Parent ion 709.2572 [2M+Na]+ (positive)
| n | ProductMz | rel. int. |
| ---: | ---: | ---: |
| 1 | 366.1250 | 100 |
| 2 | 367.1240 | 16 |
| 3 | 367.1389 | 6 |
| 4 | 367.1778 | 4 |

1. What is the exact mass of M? 343.1354
2. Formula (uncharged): C18H21N3O2S
3. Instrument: Bruker timsTOF Pro 2
4. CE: 40 eV
5. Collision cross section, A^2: 258.6
